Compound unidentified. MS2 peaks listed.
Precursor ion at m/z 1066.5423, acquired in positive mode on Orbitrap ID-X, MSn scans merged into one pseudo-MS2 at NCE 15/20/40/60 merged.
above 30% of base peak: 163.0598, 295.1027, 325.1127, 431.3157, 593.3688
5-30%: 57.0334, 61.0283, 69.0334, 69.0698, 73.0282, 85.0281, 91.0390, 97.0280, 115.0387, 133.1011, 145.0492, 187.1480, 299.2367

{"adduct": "[M+NH4]+", "precursor_ion": "C50H84NO23+", "fragments": "593.3688 C33H53O9+, 431.3157 C27H43O4+, 325.1127 C12H21O10+", "formula": "C50H80O23", "rdbe": "11", "class": "Lipids and lipid-like molecules / Steroids and steroid derivatives", "smiles": "CC1CCC2(OC1)OC1CC3C4CCC5CC(OC6OC(CO)C(OC7OC(CO)C(O)C(OC8OCC(O)C(O)C8O)C7OC7OC(CO)C(O)C(O)C7O)C(O)C6O)CCC5(C)C4CC(=O)C3(C)C1C2C", "name": "Terrestrosin D"}
